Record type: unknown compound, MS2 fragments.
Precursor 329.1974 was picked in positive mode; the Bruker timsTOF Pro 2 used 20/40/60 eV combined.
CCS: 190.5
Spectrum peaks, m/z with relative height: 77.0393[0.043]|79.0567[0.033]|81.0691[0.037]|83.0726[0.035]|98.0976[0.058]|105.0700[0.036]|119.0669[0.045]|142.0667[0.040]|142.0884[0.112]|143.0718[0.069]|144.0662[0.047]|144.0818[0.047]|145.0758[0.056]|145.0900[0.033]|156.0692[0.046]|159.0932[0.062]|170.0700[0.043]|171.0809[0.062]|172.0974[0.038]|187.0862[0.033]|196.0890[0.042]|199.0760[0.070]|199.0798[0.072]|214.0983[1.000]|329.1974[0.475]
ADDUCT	[M+H]+
NEUTRAL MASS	328.1899
PRECURSOR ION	C18H25N4O2+
FRAGMENTS	214.0983 C12H12N3O+; 159.0932 C10H11N2+; 142.0884 C7H12NO2+
DIAGNOSTIC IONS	77.0393 = phenyl
FORMULA	C18H24N4O2
RDBE	9
GROUPS	alcohol; urea; benzene ring; piperidine; pyrazole
SMILES	Cc1ccc(-n2cc(NC(=O)N3CCC(C)(O)CC3)cn2)c(C)c1
